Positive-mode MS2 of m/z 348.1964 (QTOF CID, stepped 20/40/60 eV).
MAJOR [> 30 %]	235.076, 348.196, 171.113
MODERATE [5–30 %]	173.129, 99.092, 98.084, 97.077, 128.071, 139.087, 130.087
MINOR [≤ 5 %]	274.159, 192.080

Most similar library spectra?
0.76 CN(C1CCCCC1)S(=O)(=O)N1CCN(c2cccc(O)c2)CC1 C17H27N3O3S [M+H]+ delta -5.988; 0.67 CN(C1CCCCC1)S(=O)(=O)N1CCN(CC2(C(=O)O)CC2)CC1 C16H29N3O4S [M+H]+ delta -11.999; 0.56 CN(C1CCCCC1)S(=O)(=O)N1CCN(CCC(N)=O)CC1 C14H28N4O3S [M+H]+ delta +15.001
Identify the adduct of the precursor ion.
[M+H]+
Candidate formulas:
C17H31Cl2N3 (-1.1 ppm), C14H27FN5O2P (+1.4 ppm), C23H25NO2 (+1.7 ppm), C15H29N3O4S (+3.6 ppm), C14H28F3NO5 (-8.2 ppm); 33 CHNOPSFCl formulas within 10 ppm
Write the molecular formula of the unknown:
C15H29N3O4S
Identify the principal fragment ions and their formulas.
235.076 C8H15N2O4S+, 173.129 C8H17N2O2+, 171.113 C8H15N2O2+, 139.087 C7H11N2O+, 128.071 C6H10NO2+, 99.092 C5H11N2+, 98.084 C5H10N2+, 97.077 C5H9N2+
Structure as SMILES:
COC(=O)CCN1CCN(S(=O)(=O)N(C)C2CCCCC2)CC1
